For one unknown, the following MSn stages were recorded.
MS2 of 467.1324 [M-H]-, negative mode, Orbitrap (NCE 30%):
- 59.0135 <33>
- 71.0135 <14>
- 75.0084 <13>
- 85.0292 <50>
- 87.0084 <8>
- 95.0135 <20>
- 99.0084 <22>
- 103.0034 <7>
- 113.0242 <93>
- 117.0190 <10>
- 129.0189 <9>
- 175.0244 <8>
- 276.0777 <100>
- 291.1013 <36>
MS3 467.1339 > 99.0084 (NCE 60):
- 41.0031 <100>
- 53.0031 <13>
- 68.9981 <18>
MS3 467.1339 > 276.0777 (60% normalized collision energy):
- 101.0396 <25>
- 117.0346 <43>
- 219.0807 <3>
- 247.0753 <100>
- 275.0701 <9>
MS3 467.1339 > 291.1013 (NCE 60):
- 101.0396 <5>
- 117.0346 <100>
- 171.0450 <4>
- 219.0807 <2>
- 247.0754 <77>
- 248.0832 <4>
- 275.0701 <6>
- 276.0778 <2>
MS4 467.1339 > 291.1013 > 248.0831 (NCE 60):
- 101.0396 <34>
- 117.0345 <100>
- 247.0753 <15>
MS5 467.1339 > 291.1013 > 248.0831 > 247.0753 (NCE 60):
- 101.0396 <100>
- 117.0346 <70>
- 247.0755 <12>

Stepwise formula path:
C25H23O9- -(C21H20O6)-> C4H3O3-
C25H23O9- -(C7H11O6)-> C18H12O3-
C25H23O9- -(C6H8O6)-> C19H15O3- -(C2H3O)-> C17H12O2- -(H)-> C17H11O2-
Identify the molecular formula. C25H24O9. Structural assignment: COc1c(-c2ccccc2)cc(OC2OC(C(=O)O)C(O)C(O)C2O)c(-c2ccccc2)c1O. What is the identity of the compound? Echoside B.
